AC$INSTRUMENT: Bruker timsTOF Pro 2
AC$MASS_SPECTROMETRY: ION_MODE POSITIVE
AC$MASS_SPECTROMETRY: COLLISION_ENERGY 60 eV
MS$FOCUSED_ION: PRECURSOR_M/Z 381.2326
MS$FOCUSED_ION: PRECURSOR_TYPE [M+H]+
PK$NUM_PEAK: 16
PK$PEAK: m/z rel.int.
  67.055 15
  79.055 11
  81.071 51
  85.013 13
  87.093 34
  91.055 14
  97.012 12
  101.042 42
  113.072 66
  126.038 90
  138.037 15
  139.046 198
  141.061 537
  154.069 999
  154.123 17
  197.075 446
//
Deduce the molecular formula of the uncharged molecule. C19H32N4O2S
Which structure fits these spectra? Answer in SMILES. CCc1nc(CCNC(=O)N2CCN(C)C3(CCOCC3)CC2)sc1C
Which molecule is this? N-[2-(4-ethyl-5-methyl-1,3-thiazol-2-yl)ethyl]-7-methyl-3-oxa-7,10-diazaspiro[5.6]dodecane-10-carboxamide
